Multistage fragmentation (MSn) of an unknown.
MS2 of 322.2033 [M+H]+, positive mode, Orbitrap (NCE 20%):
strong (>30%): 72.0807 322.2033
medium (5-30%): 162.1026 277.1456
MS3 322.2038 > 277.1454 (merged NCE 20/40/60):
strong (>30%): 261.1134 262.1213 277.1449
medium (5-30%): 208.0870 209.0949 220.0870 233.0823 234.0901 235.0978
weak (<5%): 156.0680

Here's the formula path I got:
C19H24N5+ -(C2H7N)-> C17H17N4+
formula	C19H23N5
smiles	CC(C)c1cc(NCCN(C)C)n2c(nc3ccccc32)c1C#N
